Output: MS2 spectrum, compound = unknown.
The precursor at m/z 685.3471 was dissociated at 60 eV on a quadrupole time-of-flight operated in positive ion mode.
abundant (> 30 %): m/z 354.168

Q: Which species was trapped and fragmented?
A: [2M+Na]+
Q: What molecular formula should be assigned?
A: C19H25NO4
Q: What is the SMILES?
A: COCC1(C(=O)O)CCCN(C(=O)Cc2ccc3c(c2)CCC3)C1
